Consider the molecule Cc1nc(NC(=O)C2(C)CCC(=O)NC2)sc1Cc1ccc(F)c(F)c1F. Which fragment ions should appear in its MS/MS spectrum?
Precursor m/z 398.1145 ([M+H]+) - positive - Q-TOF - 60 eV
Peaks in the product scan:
intense (over 30%): 259.051	145.027	285.031
moderate (5 to 30%): 271.053	183.043	269.036
faint (up to 5%): 309.068	188.997	182.035	114.025	125.019	84.082	295.048	133.045	112.076
